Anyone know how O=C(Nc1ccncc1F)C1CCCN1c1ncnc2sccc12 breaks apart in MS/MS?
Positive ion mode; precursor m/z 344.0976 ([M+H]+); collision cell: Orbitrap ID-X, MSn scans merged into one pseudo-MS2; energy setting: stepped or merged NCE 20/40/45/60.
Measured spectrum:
64.0181: 12 C4H2N+ | 70.0651: 16 C4H8N+ | 107.9902: 6 | 135.0011: 43 C6H3N2S+ | 176.0278: 8 C8H6N3S+ | 177.0357: 6 | 187.0325: 11 C10H7N2S+ | 188.0276: 8 C9H6N3S+ | 189.0356: 7 C9H7N3S+ | 204.0591: 100 C10H10N3S+ | 232.0541: 68 C11H10N3OS+ | 344.0975: 8 C16H15FN5OS+
